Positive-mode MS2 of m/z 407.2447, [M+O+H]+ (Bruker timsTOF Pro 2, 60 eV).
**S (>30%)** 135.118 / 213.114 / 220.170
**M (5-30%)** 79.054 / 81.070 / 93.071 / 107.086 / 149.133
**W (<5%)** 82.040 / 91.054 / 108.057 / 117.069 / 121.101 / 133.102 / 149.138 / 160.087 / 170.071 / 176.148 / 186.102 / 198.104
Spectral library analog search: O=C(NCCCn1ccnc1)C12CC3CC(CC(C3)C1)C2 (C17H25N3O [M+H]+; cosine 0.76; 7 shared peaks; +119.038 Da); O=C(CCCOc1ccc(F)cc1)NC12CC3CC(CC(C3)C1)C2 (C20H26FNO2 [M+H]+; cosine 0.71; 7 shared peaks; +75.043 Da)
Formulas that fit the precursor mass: C24H30N4O (+1.4 ppm), C22H35N2O2P (-2.8 ppm), C19H36FN2O3P (-5.8 ppm); 38 CHNOPSFCl formulas within 10 ppm
Suggest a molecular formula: C24H30N4O
Fragment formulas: 220.170 C14H22NO+, 213.114 C12H13N4+, 135.118 C10H15+
Which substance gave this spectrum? 2-(adamantan-2-yl)-1-{3-benzyl-5H,6H,7H,8H-[1,2,4]triazolo[4,3-a]pyrazin-7-yl}ethan-1-one
Propose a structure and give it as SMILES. O=C(CC1C2CC3CC(C2)CC1C3)N1CCn2c(Cc3ccccc3)nnc2C1
